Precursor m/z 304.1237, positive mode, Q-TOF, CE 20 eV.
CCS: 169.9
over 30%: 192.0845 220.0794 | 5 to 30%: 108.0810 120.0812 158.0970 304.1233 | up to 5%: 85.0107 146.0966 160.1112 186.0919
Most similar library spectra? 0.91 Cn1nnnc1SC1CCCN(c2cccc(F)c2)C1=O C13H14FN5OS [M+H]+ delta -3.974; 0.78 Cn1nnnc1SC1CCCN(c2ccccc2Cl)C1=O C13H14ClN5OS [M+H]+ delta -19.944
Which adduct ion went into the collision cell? [M+H]+
Molecular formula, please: C14H17N5OS
Label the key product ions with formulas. 220.0794 C12H14NOS+; 192.0845 C11H14NS+; 158.0970 C11H12N+
Identified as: 3-[(1-methyl-1H-1,2,3,4-tetrazol-5-yl)sulfanyl]-1-(4-methylphenyl)piperidin-2-one
Candidate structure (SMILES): Cc1ccc(N2CCCC(Sc3nnnn3C)C2=O)cc1
